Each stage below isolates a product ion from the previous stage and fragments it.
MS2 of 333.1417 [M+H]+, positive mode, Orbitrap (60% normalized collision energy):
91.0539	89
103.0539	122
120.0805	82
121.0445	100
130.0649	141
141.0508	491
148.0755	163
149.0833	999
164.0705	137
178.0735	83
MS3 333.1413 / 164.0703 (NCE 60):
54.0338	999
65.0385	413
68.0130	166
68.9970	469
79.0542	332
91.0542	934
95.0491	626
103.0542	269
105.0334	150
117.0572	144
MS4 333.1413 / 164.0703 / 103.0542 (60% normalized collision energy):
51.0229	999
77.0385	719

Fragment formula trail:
C18H19F2N2O2+, minus C9H9F2N gives C9H10NO2+, minus CH3NO2 gives C8H7+
Question: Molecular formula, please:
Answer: C18H18F2N2O2
Question: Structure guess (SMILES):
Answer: O=C(NCCc1cccc(F)c1F)c1cc(=O)[nH]c2c1CCCC2
